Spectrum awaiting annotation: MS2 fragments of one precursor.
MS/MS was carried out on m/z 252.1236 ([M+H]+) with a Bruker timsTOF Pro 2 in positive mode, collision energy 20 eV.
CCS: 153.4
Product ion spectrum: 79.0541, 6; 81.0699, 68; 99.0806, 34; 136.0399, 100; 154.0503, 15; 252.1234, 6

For [M+H]+ the neutral molecule weighs 252.1236 - 1.0073 = 251.1163.
Of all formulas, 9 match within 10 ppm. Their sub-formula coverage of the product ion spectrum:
C13H17NO4 +2.3 ppm, 100%
C11H19F2NOS +3.1 ppm, 55%
C11H14FN5O -7.6 ppm, 93%
Peak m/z 154.0503 is consistent with C7H8NO3+, a subformula of C13H17NO4 but not of C11H14FN5O.
C13H17NO4 was retained as the molecular formula: +2.3 ppm, RDBE 6, best fragment agreement.
How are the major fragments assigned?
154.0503 C7H8NO3+, loss of C6H10O
136.0399 C7H6NO2+, loss of C6H12O2
99.0806 C6H11O+, loss of C7H7NO3
81.0699 C6H9+, loss of C7H9NO4
79.0541 C6H7+, loss of C7H11NO4
Fragment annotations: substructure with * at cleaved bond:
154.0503 *OC(=O)c1ccc(C)[nH]c1=O
136.0399 *C(=O)c1ccc(C)[nH]c1=O
99.0806 *CCC1CCCO1
Confirmed: Cc1ccc(C(=O)OCCC2CCCO2)c(=O)[nH]1 (C13H17NO4).
